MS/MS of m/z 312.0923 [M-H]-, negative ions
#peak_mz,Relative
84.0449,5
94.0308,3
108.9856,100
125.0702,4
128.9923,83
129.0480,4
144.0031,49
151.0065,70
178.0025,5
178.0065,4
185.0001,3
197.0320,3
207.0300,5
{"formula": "C14H17ClFN3O2", "precursor_ion": "C14H16ClFN3O2-", "groups": "amide, aniline nitrogen, benzene ring, aryl fluoride, aryl chloride", "smiles": "CN(CC(=O)NC1CC1)C(=O)CNc1ccc(Cl)cc1F", "name": "2-[(4-chloro-2-fluorophenyl)amino]-N-[(cyclopropylcarbamoyl)methyl]-N-methylacetamide", "instrument": "Bruker timsTOF Pro 2", "collision_energy": "60 eV", "ccs": "170.7"}
